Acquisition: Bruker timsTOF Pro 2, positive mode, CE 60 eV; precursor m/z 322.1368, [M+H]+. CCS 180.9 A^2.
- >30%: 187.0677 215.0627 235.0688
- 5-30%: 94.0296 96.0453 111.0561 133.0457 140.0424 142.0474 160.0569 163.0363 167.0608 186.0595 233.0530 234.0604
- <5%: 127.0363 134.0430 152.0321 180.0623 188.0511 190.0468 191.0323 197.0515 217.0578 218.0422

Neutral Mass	321.1289
Precursor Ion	C16H18F2N3O2+
Fragments	235.0688 C12H9F2N2O+; 233.0530 C12H7F2N2O+; 187.0677 C8H9F2N2O+
Formula	C16H17F2N3O2
Rdbe	9
Smiles	CCCOc1cncc(NC(=O)C(N)c2ccc(F)cc2F)c1
